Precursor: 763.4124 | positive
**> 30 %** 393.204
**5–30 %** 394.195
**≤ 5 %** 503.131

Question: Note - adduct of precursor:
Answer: [2M+Na]+
Question: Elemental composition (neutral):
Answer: C19H26N6O2
Question: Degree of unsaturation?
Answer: 10
Question: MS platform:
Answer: Bruker timsTOF Pro 2
Question: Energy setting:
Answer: 20 eV
Question: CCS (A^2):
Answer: 269.1
